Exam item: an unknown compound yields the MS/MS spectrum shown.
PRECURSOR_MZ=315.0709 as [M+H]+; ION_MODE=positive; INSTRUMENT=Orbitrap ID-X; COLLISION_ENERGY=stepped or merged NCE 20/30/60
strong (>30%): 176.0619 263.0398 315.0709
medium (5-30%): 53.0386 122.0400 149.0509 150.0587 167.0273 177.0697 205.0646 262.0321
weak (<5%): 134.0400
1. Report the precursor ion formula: C15H12FN4OS+
2. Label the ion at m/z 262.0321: C11H7FN4OS+
3. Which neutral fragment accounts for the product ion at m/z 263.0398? C4H4
4. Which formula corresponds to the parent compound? C15H11FN4OS
5. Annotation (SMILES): CC#CCSc1nnc2c(=O)n(-c3ccc(F)cc3)ccn12
